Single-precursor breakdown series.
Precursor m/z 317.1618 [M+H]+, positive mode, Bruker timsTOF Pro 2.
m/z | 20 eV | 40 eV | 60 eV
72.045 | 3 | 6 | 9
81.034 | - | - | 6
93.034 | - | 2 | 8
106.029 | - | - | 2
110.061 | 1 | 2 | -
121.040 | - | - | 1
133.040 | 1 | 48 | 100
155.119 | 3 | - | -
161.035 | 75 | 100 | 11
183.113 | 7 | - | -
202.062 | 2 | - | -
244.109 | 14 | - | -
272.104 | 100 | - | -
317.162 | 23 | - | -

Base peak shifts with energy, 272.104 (C14H14N3O3+) first, then 133.040 (C7H5N2O+) at the top of the ramp.
{"fragments": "272.104 C14H14N3O3+, 244.109 C13H14N3O2+, 161.035 C8H5N2O2+, 133.040 C7H5N2O+", "formula": "C16H20N4O3", "smiles": "CN(C)C(=O)N1CCC(c2nc(-c3ccc(O)cc3)no2)CC1"}
